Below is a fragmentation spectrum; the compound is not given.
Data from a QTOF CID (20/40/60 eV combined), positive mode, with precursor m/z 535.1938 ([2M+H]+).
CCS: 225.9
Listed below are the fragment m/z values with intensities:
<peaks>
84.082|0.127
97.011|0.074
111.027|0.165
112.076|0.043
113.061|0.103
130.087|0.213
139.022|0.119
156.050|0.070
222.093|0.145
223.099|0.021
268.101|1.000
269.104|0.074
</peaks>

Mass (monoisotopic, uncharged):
267.0929
Formula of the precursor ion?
C26H35N2O6S2+
What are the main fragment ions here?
268.101 C13H18NO3S+, 139.022 C7H7OS+, 130.087 C6H12NO2+, 113.061 C6H9O2+, 112.076 C6H10NO+, 111.027 C6H7S+, 97.011 C5H5S+, 84.082 C5H10N+
Write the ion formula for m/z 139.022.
C7H7OS+
Composition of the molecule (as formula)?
C13H17NO3S
Number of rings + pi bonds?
6
Detected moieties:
carboxylic acid, amide, thiophene
SMILES:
CC(NC(=O)CCc1ccsc1)(C(=O)O)C1CC1
